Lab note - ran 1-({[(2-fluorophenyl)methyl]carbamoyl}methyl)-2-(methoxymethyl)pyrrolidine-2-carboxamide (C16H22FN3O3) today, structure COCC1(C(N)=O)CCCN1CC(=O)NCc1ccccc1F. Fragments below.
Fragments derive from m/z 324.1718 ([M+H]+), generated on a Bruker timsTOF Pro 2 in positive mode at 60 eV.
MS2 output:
high [over 30%]: 126.092,114.092,109.046,98.061,96.081,94.066,82.065
mid [5 to 30%]: 111.068,110.061,83.029,70.065,68.050
Ion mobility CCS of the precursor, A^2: 176.2
